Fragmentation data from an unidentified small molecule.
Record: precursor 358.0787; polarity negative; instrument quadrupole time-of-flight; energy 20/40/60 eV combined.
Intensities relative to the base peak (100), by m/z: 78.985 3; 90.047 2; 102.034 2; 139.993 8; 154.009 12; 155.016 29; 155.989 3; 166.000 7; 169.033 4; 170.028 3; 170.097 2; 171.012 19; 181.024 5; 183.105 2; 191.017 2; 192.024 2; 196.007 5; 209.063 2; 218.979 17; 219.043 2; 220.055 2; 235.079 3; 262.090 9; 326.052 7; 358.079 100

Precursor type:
[M-H]-
Proposed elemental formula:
C15H21NO5S2
Write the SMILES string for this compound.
COC1CC(NS(=O)(=O)c2ccc(S(C)(=O)=O)cc2)C12CCC2
